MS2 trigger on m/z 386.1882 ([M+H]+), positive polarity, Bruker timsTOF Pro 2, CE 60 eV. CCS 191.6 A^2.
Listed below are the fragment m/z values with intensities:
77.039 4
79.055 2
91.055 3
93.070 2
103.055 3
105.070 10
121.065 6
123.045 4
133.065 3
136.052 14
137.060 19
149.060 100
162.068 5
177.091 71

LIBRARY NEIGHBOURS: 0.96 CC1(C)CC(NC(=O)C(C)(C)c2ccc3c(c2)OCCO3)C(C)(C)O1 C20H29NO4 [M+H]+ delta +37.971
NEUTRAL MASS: 385.1802
FORMULA: C21H24FN3O3
PRECURSOR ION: C21H25FN3O3+
SMILES: c1c(C(C)(C)C(=O)NC2CCN(c3ncccc3F)C2)ccc2c1OCCO2
NAME: 2-(2,3-dihydro-1,4-benzodioxin-6-yl)-N-[1-(3-fluoropyridin-2-yl)pyrrolidin-3-yl]-2-methylpropanamide
